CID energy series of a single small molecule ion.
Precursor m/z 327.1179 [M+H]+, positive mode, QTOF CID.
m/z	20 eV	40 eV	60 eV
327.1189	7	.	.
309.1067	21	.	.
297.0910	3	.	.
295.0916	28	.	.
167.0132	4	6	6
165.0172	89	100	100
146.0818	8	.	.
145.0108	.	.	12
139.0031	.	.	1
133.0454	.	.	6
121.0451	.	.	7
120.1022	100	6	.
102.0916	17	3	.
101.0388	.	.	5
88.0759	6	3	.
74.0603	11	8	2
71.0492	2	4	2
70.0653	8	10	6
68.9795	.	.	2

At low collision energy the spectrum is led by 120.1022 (C5H14NO2+); at high energy, 165.0172 (C9H6FS+) takes over.
{"fragments": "309.1067 C15H18FN2O2S+; 295.0916 C14H16FN2O2S+; 165.0172 C9H6FS+; 145.0108 C9H5S+; 120.1022 C5H14NO2+; 102.0916 C5H12NO+; 74.0603 C3H8NO+; 70.0653 C4H8N+", "formula": "C15H19FN2O3S", "name": "1-[(5-fluoro-1-benzothiophen-2-yl)methyl]-3-(1-hydroxy-4-methoxybutan-2-yl)urea", "smiles": "COCCC(CO)NC(=O)NCc1cc2cc(F)ccc2s1"}
